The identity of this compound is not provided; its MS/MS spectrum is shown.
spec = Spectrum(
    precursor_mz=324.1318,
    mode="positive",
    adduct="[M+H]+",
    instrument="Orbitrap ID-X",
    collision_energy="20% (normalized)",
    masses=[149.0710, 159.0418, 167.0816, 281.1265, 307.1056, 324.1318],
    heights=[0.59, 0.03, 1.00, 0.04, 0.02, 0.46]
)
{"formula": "C16H16F3N3O", "groups": "amide, benzene ring, pyrazole, trifluoromethyl", "name": "N-{[3-(TRIFLUOROMETHYL)PHENYL]METHYL}-4H,5H,6H,7H-PYRAZOLO[1,5-A]PYRIDINE-2-CARBOXAMIDE", "smiles": "O=C(NCc1cccc(C(F)(F)F)c1)c1cc2n(n1)CCCC2"}
